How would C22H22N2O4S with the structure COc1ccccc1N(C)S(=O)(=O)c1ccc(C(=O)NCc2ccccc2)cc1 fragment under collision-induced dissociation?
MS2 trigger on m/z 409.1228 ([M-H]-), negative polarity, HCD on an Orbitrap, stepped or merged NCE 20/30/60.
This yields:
{409.1229, 100.0%} = C22H21N2O4S-; {209.0840, 97.4%}; {288.0698, 48.0%} = C15H14NO3S-; {139.9933, 35.1%} = C6H4O2S-; {273.0825, 16.1%}; {276.0698, 14.6%} = C14H14NO3S-; {150.0192, 14.2%}; {63.9620, 13.7%} = O2S-
